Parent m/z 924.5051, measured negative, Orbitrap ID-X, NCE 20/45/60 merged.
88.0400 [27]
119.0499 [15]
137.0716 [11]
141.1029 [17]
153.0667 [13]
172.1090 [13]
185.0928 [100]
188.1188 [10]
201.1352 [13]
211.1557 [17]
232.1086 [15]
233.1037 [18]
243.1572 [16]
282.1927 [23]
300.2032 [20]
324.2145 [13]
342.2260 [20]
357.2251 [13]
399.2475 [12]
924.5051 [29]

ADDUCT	[M-H]-
FORMULA	C43H67N13O10
FRAGMENTS	342.2260 C14H28N7O3-; 185.0928 C8H13N2O3-; 88.0400 C3H6NO2-
CLASS	Organic Polymers / Polypeptides
SMILES	c1(O)ccc(CC(NC(=O)C(NC(=O)C(CCCN=C(N)N)NC(=O)CNC)C(C)C)C(=O)NC(C(=O)NC(Cc2cnc[nH]2)C(=O)N2CCCC2C(=O)NC(C)C(=O)O)C(C)CC)cc1
